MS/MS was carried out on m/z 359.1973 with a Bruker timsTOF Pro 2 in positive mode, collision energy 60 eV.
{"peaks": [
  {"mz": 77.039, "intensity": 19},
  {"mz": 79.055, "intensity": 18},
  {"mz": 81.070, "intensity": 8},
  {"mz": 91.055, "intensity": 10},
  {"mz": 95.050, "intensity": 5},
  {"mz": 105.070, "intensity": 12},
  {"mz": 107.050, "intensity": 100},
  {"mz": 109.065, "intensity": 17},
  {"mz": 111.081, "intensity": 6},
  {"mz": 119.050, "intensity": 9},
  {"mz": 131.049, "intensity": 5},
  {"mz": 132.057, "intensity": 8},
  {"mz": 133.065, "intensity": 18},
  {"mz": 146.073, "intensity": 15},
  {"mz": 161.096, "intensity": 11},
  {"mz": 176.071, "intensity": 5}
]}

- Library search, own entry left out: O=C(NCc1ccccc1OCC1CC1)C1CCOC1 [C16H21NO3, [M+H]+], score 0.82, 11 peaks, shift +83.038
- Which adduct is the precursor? [M+H]+
- Proposed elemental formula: C20H26N2O4
- Can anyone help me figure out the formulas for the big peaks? 133.065 C9H9O+; 109.065 C7H9O+; 107.050 C7H7O+; 79.055 C6H7+; 77.039 C6H5+
- List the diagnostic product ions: 91.055 = benzyl/tropylium; 77.039 = phenyl
- Enter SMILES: COCC(NC(=O)N1CCC(c2ccc(O)cc2)CC1)c1ccc(C)o1
